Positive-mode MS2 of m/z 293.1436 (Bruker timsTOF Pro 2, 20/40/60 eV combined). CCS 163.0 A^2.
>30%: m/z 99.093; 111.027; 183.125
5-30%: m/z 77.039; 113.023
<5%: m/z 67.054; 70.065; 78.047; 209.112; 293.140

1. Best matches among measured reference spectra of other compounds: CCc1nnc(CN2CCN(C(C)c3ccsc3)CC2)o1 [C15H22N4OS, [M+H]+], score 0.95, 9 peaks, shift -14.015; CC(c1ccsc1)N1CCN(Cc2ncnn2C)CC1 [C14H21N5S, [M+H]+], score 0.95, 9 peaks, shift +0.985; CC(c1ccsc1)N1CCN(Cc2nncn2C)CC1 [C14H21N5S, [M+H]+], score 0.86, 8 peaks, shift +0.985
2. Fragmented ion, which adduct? [M+H]+
3. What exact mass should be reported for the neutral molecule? 292.1358
4. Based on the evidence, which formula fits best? C14H20N4OS
5. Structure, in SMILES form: n1nc(CN2CCN(C(C)c3ccsc3)CC2)oc1C
